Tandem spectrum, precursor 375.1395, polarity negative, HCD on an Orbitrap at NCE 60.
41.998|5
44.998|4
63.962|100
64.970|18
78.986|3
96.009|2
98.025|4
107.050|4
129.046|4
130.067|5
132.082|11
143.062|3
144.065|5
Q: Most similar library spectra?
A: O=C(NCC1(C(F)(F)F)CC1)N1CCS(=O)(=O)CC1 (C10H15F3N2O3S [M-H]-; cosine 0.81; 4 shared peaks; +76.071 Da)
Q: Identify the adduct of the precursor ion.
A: [M-H]-
Q: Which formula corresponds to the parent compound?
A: C19H24N2O4S
Q: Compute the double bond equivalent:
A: 9
Q: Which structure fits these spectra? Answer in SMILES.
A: C12(CCS(=O)(=O)CC1)CC2C(=O)NCC(=O)N1CCCc2ccccc21
